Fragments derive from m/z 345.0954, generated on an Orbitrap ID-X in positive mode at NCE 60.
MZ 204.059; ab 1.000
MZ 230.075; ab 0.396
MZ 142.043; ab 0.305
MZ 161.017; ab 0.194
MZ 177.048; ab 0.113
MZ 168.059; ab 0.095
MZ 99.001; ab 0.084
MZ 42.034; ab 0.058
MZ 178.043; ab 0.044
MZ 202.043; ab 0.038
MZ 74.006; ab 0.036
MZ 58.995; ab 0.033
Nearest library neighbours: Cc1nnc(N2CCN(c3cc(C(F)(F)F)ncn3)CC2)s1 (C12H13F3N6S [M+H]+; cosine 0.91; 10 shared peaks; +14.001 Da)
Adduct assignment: [M+H]+
Formulas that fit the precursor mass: C15H16N6S2 (+1.0 ppm), C14H24Cl2FO2P (+1.8 ppm), C10H20N2O9S (-2.4 ppm); 51 CHNOPSFCl formulas within 5 ppm
What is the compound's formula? C15H16N6S2
Predicted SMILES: Cc1nnc(N2CCN(c3ccc(-c4cccs4)nn3)CC2)s1
